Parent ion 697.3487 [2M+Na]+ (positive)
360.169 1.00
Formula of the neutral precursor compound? C20H23N3O2
Identify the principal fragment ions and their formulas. 360.169 C20H23N3NaO2+
Instrument: Bruker timsTOF Pro 2
Collision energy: 20 eV
Collision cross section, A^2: 274.4
